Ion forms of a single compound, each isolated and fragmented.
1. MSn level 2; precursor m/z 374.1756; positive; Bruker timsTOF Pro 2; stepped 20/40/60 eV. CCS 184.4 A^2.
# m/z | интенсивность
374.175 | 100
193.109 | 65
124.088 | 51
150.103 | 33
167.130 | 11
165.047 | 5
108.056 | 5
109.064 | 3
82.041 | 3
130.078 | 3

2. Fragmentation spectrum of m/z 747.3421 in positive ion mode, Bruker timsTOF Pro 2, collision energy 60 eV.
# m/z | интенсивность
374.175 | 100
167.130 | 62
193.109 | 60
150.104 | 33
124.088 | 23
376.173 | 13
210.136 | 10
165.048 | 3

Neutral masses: 373.1683 from 374.1756 as [M+H]+; 373.1674 from 747.3421 as [2M+H]+.
{"formula": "C19H24ClN5O", "fragments": "from the [M+H]+ precursor, 193.109 C9H13N4O+; 167.130 C8H15N4+; 165.047 C10H10Cl+; 150.103 C8H12N3+; 124.088 C6H10N3+", "smiles": "CC(NC(=O)NC1CCCc2ccc(Cl)cc21)c1nnc2n1CCCC2"}
